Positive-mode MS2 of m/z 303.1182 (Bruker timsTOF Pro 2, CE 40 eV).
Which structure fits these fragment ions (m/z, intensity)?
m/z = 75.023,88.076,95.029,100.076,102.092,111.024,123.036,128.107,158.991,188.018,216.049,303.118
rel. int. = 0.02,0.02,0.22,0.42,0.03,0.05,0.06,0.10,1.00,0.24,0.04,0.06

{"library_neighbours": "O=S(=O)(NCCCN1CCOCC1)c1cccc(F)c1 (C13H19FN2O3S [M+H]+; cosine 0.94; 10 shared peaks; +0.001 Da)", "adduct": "[M+H]+", "neutral_mass": "302.1100", "candidate_formulas": "C10H20F2N2O4S (-0.9 ppm), C13H19FN2O3S (+2.9 ppm), C12H24ClFO3S (-3.1 ppm), C7H20Cl2N8O (-9.2 ppm); 48 CHNOPSFCl formulas within 10 ppm", "formula": "C13H19FN2O3S", "neutral_losses": "C4H9NO (morpholine) to 216.049", "smiles": "O=S(=O)(NCCCN1CCOCC1)c1ccccc1F", "name": "2-fluoro-N-(3-morpholin-4-ylpropyl)benzenesulfonamide"}
